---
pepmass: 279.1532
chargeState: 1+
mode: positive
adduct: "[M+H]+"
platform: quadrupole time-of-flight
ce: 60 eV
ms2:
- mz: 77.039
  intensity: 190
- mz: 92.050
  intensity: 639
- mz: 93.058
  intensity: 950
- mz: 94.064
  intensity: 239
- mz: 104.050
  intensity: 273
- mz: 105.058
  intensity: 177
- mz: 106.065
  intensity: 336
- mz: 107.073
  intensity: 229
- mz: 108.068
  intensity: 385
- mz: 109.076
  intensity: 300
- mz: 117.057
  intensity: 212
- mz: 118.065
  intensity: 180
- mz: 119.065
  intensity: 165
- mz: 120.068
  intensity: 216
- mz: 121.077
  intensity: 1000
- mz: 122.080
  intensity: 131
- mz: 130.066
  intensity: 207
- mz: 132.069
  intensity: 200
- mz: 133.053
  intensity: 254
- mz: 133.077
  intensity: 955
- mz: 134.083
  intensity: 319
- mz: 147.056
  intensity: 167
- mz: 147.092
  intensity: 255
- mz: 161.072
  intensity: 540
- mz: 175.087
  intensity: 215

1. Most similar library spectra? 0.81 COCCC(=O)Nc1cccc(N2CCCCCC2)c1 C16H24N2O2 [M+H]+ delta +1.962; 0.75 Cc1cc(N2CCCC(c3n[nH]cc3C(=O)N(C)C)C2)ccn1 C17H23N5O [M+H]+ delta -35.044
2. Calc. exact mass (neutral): 278.1453
3. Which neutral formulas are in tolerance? C15H22N2OS (+2.3 ppm), C14H27ClOS (-4.3 ppm), C8H19FN8S (+7.8 ppm), C16H23O2P (+8.5 ppm), C12H26N2OS2 (-9.8 ppm); 18 CHNOPSFCl formulas within 10 ppm
4. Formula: C15H22N2OS
5. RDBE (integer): 6
6. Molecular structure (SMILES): CSCC(=O)Nc1cccc(N2CCCCCC2)c1
